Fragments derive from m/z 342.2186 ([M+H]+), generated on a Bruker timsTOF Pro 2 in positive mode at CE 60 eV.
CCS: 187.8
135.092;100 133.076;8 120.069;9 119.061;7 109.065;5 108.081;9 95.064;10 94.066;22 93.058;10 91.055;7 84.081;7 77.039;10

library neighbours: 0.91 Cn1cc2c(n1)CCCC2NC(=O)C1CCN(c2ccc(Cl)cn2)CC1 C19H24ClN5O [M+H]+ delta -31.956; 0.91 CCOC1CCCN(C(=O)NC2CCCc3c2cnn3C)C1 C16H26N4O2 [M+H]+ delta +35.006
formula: C20H27N3O2
diagnostic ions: 84.081 = tetrahydropyridinium (piperidine type)
name: 6-[2-(5-ethylfuran-2-yl)piperidine-1-carbonyl]-1-methyl-4,5,6,7-tetrahydro-1H-indazole
smiles: C(=O)(C1CCc2cnn(C)c2C1)N1CCCCC1c1ccc(CC)o1
